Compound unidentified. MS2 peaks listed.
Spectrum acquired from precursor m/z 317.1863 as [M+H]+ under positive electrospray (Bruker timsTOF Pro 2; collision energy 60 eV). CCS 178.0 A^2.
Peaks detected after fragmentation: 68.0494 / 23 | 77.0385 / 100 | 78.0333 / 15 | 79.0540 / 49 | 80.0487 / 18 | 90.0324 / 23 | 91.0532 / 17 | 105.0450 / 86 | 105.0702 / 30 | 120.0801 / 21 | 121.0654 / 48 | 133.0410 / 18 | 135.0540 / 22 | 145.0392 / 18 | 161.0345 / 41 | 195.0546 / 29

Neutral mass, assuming [M+H]+: 317.1863 - 1.0073 = 316.1790 Da.
The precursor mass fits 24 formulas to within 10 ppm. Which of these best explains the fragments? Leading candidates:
C18H24N2O3 +1.0 ppm, 91%
C12H25N6O2P +4.3 ppm, 91%
C14H20N8O +9.5 ppm, 91%
On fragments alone C18H24N2O3 and C14H20N8O are a draw. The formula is C18H24N2O3 (+1.0 ppm, RDBE 8).
Assigned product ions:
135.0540 C7H7N2O+, loss of C11H18O2
121.0654 C8H9O+, loss of C10H16N2O2
120.0801 C8H10N+, loss of C10H15NO3
105.0702 C8H9+, loss of C10H16N2O3
105.0450 C6H5N2+, loss of C12H20O3
90.0324 C6H4N+, loss of C12H21NO3
79.0540 C6H7+, loss of C12H18N2O3
77.0385 C6H5+, loss of C12H20N2O3; phenyl
68.0494 C4H6N+, loss of C14H19NO3
Fragment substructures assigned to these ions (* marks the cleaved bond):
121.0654 *Cc1cccc(CO*)c1
120.0801 *Cc1cccc(CN*)c1
105.0702 *Cc1cccc(C*)c1
79.0540 *c1cccc(*)c1
Best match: Cc1noc(C)c1CC(=O)NCc1cccc(COC(C)C)c1 [C18H24N2O3]
